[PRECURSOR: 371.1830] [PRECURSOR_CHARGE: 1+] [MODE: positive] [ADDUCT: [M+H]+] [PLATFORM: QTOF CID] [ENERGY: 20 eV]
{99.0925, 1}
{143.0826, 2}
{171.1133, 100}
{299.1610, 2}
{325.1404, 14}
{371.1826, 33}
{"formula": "C18H22N6O3", "fragments": "325.1404 C16H17N6O2+, 171.1133 C8H15N2O2+", "groups": "tertiary amine, carbamate, benzene ring, piperazine, pyrimidine", "smiles": "CCOC(=O)N1CCN(Cc2nnc3n(C)c(=O)c4ccccc4n23)CC1"}
